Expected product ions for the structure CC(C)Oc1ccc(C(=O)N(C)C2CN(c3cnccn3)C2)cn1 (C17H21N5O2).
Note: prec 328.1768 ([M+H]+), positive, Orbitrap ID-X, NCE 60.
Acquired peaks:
70.0648;0.05 <C4H8N+>, 80.0491;0.04 <C5H6N+>, 81.0444;0.03 <C4H5N2+>, 97.0393;0.04, 107.0601;0.25 <C6H7N2+>, 108.0553;0.07 <C5H6N3+>, 122.0233;0.33 <C6H4NO2+>, 133.0632;0.04 <C7H7N3+>, 134.0710;1.00 <C7H8N3+>, 135.0550;0.12 <C7H7N2O+>, 153.0657;0.03 <C7H9N2O2+>, 165.1135;0.02 <C8H13N4+>
